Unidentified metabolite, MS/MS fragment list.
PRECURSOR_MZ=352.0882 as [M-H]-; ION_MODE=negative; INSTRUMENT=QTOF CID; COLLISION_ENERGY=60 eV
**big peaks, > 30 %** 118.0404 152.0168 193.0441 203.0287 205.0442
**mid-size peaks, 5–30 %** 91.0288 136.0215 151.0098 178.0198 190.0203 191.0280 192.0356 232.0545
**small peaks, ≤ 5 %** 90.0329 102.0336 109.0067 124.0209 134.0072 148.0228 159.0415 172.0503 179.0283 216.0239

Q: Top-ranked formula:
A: C17H15N5O2S
Q: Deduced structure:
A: Cc1sc2[nH]c(CCc3nc(-c4ccccn4)no3)nc(=O)c2c1C
Q: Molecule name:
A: 5,6-dimethyl-2-{2-[3-(pyridin-2-yl)-1,2,4-oxadiazol-5-yl]ethyl}-1H,4H-thieno[2,3-d]pyrimidin-4-one
